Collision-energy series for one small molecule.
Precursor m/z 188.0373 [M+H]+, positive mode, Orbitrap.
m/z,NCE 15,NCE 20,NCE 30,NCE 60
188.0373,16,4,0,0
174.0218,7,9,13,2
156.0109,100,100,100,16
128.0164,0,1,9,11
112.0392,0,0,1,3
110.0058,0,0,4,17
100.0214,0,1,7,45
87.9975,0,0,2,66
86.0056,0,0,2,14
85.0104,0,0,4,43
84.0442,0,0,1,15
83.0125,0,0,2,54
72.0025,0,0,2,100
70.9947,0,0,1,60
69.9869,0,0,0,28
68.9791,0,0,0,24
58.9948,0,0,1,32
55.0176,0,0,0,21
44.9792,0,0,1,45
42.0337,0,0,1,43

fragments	174.0218 C6H8NO3S+, 156.0109 C6H6NO2S+, 128.0164 C5H6NOS+, 110.0058 C5H4NS+, 100.0214 C4H6NS+, 86.0056 C3H4NS+
formula	C7H9NO3S
smiles	COCc1nc(C)c(C(=O)O)s1
